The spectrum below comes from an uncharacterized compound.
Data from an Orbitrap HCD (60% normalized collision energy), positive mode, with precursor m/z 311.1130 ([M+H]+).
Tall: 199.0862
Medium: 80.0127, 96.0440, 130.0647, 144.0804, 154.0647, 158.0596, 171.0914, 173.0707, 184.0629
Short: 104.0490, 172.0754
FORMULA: C16H14N4O3
SMILES: CC(C(=O)Nc1ccon1)n1nc(-c2ccccc2)ccc1=O
